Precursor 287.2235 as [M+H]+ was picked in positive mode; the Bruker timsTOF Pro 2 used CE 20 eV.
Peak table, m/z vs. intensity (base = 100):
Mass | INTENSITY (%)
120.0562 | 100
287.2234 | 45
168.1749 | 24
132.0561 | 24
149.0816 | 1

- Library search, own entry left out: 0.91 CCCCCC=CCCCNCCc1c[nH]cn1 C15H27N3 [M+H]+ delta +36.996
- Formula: C17H26N4
- Write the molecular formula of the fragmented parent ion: C17H27N4+
- Peak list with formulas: 168.1749 C11H22N+, 132.0561 C7H6N3+, 120.0562 C6H6N3+
- Canonical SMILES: CC(C)(C)C1CCC(NCc2nnc3ccccn23)CC1
